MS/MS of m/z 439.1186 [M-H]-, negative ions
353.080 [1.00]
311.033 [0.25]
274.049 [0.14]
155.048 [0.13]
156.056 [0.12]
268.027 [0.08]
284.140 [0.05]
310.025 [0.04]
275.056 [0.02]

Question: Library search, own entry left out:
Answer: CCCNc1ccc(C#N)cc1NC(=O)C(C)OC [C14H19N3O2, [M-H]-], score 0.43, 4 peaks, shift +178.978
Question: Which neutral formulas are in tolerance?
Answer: C17H18F2N6O6 (+0.7 ppm), C15H18ClF5N8 (-1.0 ppm), C22H21ClN4O4 (+1.7 ppm), C16H29Cl2F3N2O2S (-4.6 ppm); 139 CHNOPSFCl formulas within 5 ppm
Question: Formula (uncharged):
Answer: C22H21ClN4O4
Question: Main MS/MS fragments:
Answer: 353.080 C18H14ClN4O2-; 311.033 C15H8ClN4O2-; 156.056 C9H6N3-
Question: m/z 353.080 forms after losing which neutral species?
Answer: C4H6O2
Question: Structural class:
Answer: N-alkylindoles
Question: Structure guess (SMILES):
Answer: CC(C)Oc1ncc(-c2nc(-c3cccc4c3ccn4CCCC(=O)O)no2)cc1Cl
Question: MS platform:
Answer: Orbitrap ID-X
Question: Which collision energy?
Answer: NCE 30%
